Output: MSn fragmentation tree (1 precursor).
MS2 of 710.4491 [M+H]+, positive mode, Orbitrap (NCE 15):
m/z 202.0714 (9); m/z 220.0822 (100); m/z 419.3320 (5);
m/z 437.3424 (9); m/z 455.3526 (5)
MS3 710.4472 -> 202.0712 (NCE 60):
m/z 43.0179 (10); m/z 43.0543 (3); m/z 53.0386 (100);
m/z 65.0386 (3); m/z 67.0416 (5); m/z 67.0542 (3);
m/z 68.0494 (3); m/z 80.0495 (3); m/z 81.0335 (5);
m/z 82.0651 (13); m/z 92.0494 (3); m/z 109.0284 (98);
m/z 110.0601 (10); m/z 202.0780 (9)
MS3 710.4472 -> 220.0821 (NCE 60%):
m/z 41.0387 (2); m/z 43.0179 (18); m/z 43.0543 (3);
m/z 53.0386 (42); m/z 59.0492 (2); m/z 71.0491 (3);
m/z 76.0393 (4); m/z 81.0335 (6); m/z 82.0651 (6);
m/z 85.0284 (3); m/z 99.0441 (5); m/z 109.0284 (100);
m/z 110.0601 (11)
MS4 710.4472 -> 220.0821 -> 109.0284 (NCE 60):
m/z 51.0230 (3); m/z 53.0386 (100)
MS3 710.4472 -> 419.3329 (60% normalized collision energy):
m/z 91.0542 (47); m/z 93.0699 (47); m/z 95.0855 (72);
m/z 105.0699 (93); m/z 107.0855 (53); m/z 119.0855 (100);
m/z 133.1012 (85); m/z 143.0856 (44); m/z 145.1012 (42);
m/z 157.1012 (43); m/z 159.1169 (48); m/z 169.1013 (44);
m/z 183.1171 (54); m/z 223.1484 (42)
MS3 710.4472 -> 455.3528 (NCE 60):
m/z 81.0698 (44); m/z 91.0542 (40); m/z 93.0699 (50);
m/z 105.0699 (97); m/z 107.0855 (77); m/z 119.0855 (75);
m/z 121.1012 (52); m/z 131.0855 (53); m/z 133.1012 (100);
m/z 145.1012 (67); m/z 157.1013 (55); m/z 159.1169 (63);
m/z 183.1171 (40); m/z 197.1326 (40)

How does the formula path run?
C38H64NO11+ -(C30H52O6)-> C8H12NO5+
C38H64NO11+ -(C30H50O5)-> C8H14NO6+ -(C2H9NO4)-> C6H5O2+
C38H64NO11+ -(C8H17NO8)-> C30H47O3+
Q: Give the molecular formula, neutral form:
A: C38H63NO11
Q: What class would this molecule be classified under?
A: Triterpenoids
Q: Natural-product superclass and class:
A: Terpenoids; Triterpenoids; Lanostane, Tirucallane and Euphane triterpenoids
Q: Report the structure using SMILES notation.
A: CC(O)(CC(=O)NCC(=O)O)CC(=O)OC1C(O)CC2(C)C3=C(CCC2C1(C)C)C1(C)CCC(C(CO)CCC(O)C(C)(C)O)C1(C)C(O)C3
Q: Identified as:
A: Fasciculic acid C
